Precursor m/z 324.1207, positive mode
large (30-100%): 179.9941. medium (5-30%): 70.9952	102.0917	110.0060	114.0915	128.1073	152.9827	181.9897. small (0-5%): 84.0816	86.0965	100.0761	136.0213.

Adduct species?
[M+H]+
Neutral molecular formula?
C15H21N3OS2
Label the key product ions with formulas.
179.9941 C8H6NS2+, 128.1073 C7H14NO+, 114.0915 C6H12NO+, 110.0060 C5H4NS+, 102.0917 C5H12NO+
Best-matching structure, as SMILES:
C1COC(CNCc2csc(-c3cccs3)n2)CN1CC
Instrument:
Bruker timsTOF Pro 2
Collision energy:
40 eV
Collision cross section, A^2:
167.6
